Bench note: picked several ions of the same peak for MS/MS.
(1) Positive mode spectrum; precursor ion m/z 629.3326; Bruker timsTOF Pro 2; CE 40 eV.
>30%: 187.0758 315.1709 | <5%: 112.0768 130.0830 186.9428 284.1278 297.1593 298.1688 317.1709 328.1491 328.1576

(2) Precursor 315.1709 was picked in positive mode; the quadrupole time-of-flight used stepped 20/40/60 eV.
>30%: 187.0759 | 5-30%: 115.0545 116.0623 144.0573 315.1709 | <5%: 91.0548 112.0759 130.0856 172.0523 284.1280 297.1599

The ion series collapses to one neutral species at 314.1627 from 629.3326 as [2M+H]+, 314.1636 from 315.1709 as [M+H]+.
{"formula": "C18H22N2O3", "fragments": "from the [M+H]+ precursor, 284.1280 C17H18NO3+; 187.0759 C12H11O2+; 144.0573 C10H8O+; 116.0623 C9H8+; 115.0545 C9H7+", "smiles": "CC(C)c1ccc2occ(C(=O)NC3CCC(=O)N(C)C3)c2c1"}
